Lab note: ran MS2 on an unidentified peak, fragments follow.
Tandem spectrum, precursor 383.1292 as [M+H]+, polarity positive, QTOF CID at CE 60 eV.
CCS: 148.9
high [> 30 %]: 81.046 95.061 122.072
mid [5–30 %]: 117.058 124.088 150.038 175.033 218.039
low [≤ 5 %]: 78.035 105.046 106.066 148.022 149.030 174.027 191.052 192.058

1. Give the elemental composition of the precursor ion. C18H19N6O2S+
2. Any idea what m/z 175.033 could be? C9H7N2S+
3. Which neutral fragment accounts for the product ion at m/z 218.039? C8H11N3O
4. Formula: C18H18N6O2S
5. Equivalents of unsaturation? 13
6. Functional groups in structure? amide; aniline nitrogen; benzene ring; thiazole; pyrimidine
7. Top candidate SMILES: s1cc(-c2ccc(NC(C)=O)cc2)nc1NC(=O)c1cc(C)nc(NC)n1
8. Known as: N-[4-(4-acetamidophenyl)-1,3-thiazol-2-yl]-6-methyl-2-(methylamino)pyrimidine-4-carboxamide
